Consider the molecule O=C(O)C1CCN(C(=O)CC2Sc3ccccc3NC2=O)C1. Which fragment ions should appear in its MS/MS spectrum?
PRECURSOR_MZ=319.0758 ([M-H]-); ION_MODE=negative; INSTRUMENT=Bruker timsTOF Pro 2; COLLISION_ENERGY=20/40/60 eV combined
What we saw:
strong (>30%): 114.055 [C5H8NO2-] 124.022 [C6H6NS-] 134.007 [C7H4NS-] 160.022 [C9H6NS-] 204.012 [C10H6NO2S-] 319.075 [C15H15N2O4S-]
medium (5-30%): 150.002 [C7H4NOS-]
weak (<5%): 123.014 [C6H5NS-]
